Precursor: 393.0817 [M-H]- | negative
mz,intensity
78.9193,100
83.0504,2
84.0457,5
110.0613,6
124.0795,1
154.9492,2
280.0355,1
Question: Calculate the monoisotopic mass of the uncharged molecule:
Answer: 394.0892
Question: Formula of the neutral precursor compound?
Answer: C18H23BrN2O3
Question: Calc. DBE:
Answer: 8
Question: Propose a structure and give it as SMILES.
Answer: CCC(c1ccc(Br)cc1)N1CCN(C(=O)C2(C(=O)O)CC2)CC1
Question: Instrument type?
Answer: Bruker timsTOF Pro 2
Question: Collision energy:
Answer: 60 eV
Question: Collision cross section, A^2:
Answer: 195.8
